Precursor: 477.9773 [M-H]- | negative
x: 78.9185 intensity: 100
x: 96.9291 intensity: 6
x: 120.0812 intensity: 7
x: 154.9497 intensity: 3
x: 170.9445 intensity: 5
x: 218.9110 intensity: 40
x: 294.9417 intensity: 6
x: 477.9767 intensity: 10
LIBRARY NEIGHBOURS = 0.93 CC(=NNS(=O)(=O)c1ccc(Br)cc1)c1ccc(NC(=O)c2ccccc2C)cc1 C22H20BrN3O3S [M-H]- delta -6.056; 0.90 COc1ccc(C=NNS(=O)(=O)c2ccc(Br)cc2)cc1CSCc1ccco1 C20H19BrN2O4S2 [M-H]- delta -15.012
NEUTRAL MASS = 478.9861
FORMULA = C20H18BrNO4S2
FRAGMENTS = 294.9417 C12H8BrO2S-, 218.9110 C6H4BrO2S-, 154.9497 C6H4Br-, 120.0812 C8H10N-, 78.9185 Br-
SMILES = Cc1ccc(NS(=O)(=O)c2cccc(S(=O)(=O)c3ccc(Br)cc3)c2)c(C)c1
NAME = 3-[(4-bromophenyl)sulfonyl]-N-(2,4-dimethylphenyl)benzenesulfonamide
INSTRUMENT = Orbitrap ID-X, MSn scans merged into one pseudo-MS2
COLLISION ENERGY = NCE 20/40/45/60 merged
